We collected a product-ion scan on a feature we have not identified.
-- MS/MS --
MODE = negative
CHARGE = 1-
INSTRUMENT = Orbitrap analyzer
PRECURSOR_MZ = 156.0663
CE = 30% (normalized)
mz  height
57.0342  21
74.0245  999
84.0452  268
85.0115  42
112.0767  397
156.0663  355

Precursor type [M-H]-; M(neutral) = 156.0663 + 1.0073 = 157.0736 Da.
Only C7H11NO3 is consistent with the accurate mass at 5 ppm (-2.0 ppm, RDBE 3).
Key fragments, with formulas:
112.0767 C6H10NO-, loss of carbon dioxide (CO2)
84.0452 C4H6NO-, loss of C3H4O2
74.0245 C2H4NO2-, loss of C5H6O; glycinate
Everything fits C1(C(=O)NCC(=O)O)CCC1, a C7H11NO3 molecule.
